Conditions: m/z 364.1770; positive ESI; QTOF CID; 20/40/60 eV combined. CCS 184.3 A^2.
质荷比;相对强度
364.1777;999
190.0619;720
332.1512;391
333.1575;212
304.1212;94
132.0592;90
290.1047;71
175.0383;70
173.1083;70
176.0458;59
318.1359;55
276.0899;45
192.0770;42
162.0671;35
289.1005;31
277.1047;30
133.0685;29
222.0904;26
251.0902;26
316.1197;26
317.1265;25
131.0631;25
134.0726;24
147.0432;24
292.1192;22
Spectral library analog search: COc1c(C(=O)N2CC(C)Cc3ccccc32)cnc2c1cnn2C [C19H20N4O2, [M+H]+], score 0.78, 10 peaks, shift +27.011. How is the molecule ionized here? [M+H]+. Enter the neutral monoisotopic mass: 363.1695. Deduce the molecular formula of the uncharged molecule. C20H21N5O2. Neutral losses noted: CH4O (methanol) to 332.1512. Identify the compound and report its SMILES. COc1c(C(=O)N2CCN(C3CC3)c3ccccc32)cnc2c1cnn2C. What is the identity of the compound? 1-cyclopropyl-4-{4-methoxy-1-methyl-1H-pyrazolo[3,4-b]pyridine-5-carbonyl}-1,2,3,4-tetrahydroquinoxaline.
